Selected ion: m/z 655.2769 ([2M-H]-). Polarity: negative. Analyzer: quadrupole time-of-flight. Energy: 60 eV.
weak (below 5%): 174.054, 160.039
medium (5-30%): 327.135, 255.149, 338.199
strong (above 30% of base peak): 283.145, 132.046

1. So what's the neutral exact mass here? 328.1423
2. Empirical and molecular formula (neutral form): C18H20N2O4
3. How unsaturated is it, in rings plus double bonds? 10
4. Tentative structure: Cc1ccc2oc(C(=O)N3C(C(=O)O)CC4CCCCC43)cc2n1
5. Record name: 1-{5-methylfuro[3,2-b]pyridine-2-carbonyl}-octahydro-1H-indole-2-carboxylic acid
